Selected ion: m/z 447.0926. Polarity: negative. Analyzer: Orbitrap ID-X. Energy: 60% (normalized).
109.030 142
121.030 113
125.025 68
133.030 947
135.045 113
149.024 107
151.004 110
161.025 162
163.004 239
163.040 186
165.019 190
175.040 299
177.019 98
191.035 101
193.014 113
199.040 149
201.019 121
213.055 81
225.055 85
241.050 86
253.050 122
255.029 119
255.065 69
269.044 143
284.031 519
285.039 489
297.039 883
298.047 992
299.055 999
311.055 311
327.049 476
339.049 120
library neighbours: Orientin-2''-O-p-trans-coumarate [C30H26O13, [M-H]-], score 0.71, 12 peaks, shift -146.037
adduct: [M-H]-
candidate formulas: C10H24F3N4O8PS (-1.3 ppm), C21H20O11 (-1.5 ppm), C11H20F3N8O4PS (-4.3 ppm); 177 CHNOPSFCl formulas within 5 ppm
formula: C21H20O11
fragments: 299.055 C16H11O6-; 298.047 C16H10O6-; 133.030 C8H5O2-
np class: Shikimates and Phenylpropanoids; Flavonoids
groups: phenol; alcohol; benzene ring
name: Orientin
smiles: O=c1cc(-c2ccc(O)c(O)c2)oc2c(C3OC(CO)C(O)C(O)C3O)c(O)cc(O)c12
reported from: Passiflora incarnata, Vitex polygama, Trollius chinensis and 90 more
